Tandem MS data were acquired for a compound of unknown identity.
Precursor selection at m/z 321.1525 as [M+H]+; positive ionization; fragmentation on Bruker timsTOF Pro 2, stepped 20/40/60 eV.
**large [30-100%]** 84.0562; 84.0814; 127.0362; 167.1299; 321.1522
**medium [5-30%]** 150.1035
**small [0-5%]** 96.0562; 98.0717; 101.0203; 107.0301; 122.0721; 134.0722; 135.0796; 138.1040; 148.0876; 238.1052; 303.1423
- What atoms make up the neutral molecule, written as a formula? C16H18F2N4O
- What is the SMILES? Cc1nc(C2CCCCN2C(=O)Cc2c(F)cccc2F)n[nH]1
